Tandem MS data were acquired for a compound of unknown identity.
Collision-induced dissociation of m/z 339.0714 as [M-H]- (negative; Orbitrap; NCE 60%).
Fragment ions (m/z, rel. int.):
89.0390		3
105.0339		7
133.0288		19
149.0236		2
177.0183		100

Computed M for [M-H]-: 339.0714 + 1.0073 = 340.0787
Note: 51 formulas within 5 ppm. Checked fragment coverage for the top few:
C16H17FO5S +1.8 ppm, 100%
C15H16O9 -2.2 ppm, 100%
C11H12F4N4O4 -2.3 ppm, 100%
C14H19F3O2S2 +2.4 ppm, 100%
Fragment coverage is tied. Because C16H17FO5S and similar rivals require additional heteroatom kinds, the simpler C15H16O9 is chosen (-2.2 ppm; RDBE 8).
Annotated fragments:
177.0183 C9H5O4-, loss of an anhydrohexose (C6H10O5)
133.0288 C8H5O2-, loss of C7H10O7
How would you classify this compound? Phenylpropanoids and polyketides > Coumarins and derivatives
Hit: Cichoriin, C15H16O9, O=c1ccc2cc(O)c(OC3OC(CO)C(O)C(O)C3O)cc2o1
